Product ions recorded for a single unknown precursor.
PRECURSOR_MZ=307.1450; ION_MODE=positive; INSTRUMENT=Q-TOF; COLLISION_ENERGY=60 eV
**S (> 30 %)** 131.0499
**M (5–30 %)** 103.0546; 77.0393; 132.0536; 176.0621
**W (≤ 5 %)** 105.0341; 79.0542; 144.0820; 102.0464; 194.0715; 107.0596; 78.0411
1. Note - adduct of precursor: [M+H-H2O]+
2. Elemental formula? C19H20N2O3
3. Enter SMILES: CN(Cc1cc2ccccc2o1)C(=O)NCc1ccccc1CO
